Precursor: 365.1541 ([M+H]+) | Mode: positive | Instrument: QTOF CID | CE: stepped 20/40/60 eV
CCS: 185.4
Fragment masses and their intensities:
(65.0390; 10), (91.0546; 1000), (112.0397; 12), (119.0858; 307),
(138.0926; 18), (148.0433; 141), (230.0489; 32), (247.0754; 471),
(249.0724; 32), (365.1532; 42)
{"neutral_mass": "364.1457", "precursor_ion": "C18H25N2O4S+", "fragments": "148.0433 C5H10NO2S+; 119.0858 C9H11+; 91.0546 C7H7+", "diagnostic_ions": "91.0546 = benzyl/tropylium", "formula": "C18H24N2O4S", "rdbe": "8", "groups": "amide; lactam; benzene ring", "smiles": "CCC(NC(=O)C1CC(=O)N(C2CCS(=O)(=O)C2)C1)c1ccccc1"}
